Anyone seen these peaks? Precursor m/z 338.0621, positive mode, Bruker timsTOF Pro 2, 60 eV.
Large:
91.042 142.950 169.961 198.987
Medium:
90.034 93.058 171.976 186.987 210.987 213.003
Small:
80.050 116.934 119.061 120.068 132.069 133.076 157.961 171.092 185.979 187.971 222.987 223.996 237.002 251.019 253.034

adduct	[M+H]+
formula	C13H16BrN5O
smiles	Cc1cc(N2CCC(O)(Cn3ccnn3)C2)ncc1Br
